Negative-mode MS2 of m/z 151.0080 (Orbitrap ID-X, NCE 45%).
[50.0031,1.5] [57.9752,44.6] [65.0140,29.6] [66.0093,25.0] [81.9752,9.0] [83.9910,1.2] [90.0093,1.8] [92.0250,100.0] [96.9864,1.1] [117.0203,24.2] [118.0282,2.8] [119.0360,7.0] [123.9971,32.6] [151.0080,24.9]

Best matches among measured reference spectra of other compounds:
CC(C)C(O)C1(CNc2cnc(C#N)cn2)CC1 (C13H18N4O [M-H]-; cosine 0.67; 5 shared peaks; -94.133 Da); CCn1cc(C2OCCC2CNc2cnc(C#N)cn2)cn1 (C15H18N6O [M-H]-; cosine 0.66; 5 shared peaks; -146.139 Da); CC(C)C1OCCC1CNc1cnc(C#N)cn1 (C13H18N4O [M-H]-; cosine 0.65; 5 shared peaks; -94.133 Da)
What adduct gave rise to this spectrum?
[M-H]-
Which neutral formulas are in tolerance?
C4H6ClFN2O (+0.1 ppm), C3H6FN2O2P (+1.2 ppm), C5H4N4S (-2.6 ppm), C6H10Cl2 (-4.5 ppm)
What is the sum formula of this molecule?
C5H4N4S
Which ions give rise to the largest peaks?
119.0360 C5H3N4-, 117.0203 C5HN4-
Which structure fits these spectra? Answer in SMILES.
Sc1ncnc2nc[nH]c12
What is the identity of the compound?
mercaptopurine
